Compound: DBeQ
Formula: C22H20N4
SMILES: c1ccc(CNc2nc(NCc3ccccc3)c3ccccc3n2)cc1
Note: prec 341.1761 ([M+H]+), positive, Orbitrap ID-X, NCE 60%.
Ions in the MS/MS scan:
# Strong
91.054
# Medium
106.065
# Weak
65.038,145.063,249.114
